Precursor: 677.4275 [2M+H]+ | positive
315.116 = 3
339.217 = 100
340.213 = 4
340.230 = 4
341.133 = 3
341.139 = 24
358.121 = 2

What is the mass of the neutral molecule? 338.2107
Give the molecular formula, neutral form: C20H26N4O
Any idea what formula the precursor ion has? C40H53N8O2+
Structural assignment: Cc1nn(C)c(N)c1C(=O)N1CCCC1C1CCCc2ccccc21
MS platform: Bruker timsTOF Pro 2
Which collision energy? 20 eV
Collision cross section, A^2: 251.8
